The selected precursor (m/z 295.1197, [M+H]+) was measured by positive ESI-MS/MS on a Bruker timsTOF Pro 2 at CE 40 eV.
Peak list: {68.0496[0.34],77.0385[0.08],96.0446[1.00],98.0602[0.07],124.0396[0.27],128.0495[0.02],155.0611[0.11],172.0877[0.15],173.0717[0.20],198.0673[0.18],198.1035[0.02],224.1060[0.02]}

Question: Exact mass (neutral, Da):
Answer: 294.1117
Question: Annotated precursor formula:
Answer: C16H15N4O2+
Question: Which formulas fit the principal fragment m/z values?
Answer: 198.0673 C11H8N3O+, 172.0877 C10H10N3+, 124.0396 C6H6NO2+, 96.0446 C5H6NO+, 68.0496 C4H6N+
Question: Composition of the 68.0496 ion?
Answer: C4H6N+
Question: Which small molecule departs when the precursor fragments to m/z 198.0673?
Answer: C5H7NO
Question: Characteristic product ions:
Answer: 77.0385 = phenyl
Question: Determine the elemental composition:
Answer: C16H14N4O2
Question: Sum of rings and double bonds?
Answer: 12
Question: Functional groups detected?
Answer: amide, benzene ring
Question: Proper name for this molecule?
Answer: 2,4-dimethyl-N-(6-phenylpyridazin-3-yl)-1,3-oxazole-5-carboxamide
Question: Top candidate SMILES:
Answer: c1(C)nc(C)oc1C(=O)Nc1ccc(-c2ccccc2)nn1
